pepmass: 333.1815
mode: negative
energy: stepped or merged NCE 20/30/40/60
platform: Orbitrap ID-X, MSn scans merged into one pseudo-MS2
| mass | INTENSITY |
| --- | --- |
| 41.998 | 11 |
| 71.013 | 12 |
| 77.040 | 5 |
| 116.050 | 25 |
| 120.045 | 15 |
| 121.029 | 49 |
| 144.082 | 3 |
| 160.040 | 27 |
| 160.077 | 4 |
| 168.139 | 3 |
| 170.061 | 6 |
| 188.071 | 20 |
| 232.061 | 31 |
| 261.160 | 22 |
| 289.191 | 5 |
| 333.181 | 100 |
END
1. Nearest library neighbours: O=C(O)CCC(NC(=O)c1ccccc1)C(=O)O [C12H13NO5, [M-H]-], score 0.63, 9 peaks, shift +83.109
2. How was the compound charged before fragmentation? [M-H]-
3. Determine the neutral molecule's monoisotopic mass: 334.1893
4. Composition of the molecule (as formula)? C18H26N2O4
5. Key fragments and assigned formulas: 261.160 C15H21N2O2-, 232.061 C12H10NO4-, 188.071 C11H10NO2-, 160.040 C9H6NO2-, 116.050 C8H6N-
6. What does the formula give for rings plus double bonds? 7
7. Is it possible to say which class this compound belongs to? Carboxylic acids and derivatives / Amino acids, peptides, and analogues
8. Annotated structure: CCCN(CCC)C(=O)C(CCC(=O)O)NC(=O)c1ccccc1
9. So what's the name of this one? proglumide
